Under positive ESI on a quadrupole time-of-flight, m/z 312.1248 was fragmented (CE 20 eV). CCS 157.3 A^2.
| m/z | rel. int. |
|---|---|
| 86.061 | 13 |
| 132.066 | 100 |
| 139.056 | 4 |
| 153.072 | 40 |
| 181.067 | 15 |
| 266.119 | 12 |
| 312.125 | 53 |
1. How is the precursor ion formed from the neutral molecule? [M+H]+
2. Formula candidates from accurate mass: C15H18FNO5 (+2.0 ppm), C15H19ClFN3O (-8.2 ppm), C10H16F3N5O3 (-9.6 ppm); 38 CHNOPSFCl formulas within 10 ppm
3. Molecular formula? C15H18FNO5
4. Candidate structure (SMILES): COc1cccc(CCC(=O)N2CCOC(C(=O)O)C2)c1F
5. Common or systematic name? 4-[3-(2-fluoro-3-methoxyphenyl)propanoyl]morpholine-2-carboxylic acid
